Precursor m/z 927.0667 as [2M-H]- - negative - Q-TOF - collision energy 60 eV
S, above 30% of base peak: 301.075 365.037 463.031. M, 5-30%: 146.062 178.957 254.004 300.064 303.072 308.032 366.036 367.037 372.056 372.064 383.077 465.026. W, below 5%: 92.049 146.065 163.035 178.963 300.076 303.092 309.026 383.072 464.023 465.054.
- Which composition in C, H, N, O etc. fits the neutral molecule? C19H17ClN4O4S2
- Which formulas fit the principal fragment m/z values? 365.037 C16H14ClN2O4S-; 146.062 C9H8NO-; 92.049 C6H6N-
- What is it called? 3-[(4-chlorophenyl)formamido]-N-{4-[(1,3-thiazol-2-yl)sulfamoyl]phenyl}propanamide
- Resolved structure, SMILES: O=C(CCNC(=O)c1ccc(Cl)cc1)Nc1ccc(S(=O)(=O)Nc2nccs2)cc1
